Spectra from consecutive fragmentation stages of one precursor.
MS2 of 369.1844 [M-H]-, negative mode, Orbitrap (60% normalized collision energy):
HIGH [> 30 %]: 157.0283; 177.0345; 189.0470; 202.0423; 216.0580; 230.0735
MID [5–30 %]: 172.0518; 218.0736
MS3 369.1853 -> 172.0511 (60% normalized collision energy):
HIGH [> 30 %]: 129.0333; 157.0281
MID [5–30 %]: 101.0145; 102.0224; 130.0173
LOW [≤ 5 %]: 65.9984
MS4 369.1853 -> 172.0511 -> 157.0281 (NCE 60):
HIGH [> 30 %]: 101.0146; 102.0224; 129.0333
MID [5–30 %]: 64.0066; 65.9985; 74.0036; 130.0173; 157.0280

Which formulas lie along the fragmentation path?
C19H22FN6O- -(C10H16FN3)-> C9H6N3O- -(CH3)-> C8H3N3O-
1. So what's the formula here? C19H23FN6O
2. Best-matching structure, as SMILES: N1(c2cc(C)nn2C)CCCC(Nc2ncnc3c(F)c(OC)ccc23)C1
3. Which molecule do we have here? N-[1-(1,3-dimethyl-1H-pyrazol-5-yl)piperidin-3-yl]-8-fluoro-7-methoxyquinazolin-4-amine
